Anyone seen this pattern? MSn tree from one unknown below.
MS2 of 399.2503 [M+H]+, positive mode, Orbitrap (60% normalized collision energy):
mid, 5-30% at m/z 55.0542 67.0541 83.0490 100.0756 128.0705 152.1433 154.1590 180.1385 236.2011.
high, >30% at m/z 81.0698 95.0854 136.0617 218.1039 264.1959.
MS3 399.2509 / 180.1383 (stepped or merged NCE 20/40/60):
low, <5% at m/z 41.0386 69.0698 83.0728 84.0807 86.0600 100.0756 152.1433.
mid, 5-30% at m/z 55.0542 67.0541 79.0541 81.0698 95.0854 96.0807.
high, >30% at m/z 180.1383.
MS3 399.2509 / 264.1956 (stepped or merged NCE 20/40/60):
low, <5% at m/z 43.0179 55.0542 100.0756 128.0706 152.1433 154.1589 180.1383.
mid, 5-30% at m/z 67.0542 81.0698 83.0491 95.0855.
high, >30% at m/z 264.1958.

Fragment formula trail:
C21H31N6O2+, minus C10H13N5O gives C11H18NO+
C21H31N6O2+, minus C5H5N5 gives C16H26NO2+
1. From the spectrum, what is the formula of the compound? C21H30N6O2
2. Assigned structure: Nc1ncnc2c1ncn2CC1CCC(C(=O)N2CCCC3(CCCCC3)C2)O1
